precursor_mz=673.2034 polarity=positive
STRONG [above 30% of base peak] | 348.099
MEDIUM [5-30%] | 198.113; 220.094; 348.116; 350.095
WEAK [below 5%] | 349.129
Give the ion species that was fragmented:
[2M+Na]+
Monoisotopic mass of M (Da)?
325.1081
Formula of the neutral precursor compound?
C16H20ClNO4
Major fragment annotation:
220.094 C10H15NNaO3+; 198.113 C10H16NO3+
Rings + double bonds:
7
Identify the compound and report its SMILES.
O=C(O)C1CCCN(C(=O)CCCOc2ccccc2Cl)C1
MS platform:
Bruker timsTOF Pro 2
CE:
60 eV
Collision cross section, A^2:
231.0
